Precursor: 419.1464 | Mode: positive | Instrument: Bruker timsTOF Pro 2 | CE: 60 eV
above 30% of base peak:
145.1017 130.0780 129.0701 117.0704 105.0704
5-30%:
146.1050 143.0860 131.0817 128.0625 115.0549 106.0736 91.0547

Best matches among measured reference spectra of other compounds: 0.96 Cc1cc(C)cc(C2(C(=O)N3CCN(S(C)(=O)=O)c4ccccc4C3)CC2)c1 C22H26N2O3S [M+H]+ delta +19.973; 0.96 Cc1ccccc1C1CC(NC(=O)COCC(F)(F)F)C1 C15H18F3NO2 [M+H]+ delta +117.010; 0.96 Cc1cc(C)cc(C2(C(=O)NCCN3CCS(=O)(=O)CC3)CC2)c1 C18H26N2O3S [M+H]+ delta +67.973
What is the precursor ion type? [M+H]+
neutral_monoisotopic_mass: 418.1385
Formula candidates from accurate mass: C21H26N2O3S2 (+1.5 ppm), C11H24FN6O8P (+3.3 ppm), C25H22O6 (-6.0 ppm), C22H23FO7 (-8.7 ppm); 198 CHNOPSFCl formulas within 10 ppm
Formula: C21H26N2O3S2
Which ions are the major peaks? 145.1017 C11H13+, 130.0780 C10H10+, 105.0704 C8H9+
Report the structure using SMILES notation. C1CC1(C(=O)N1CCC(NS(=O)(=O)c2cccs2)CC1)c1cc(C)cc(C)c1
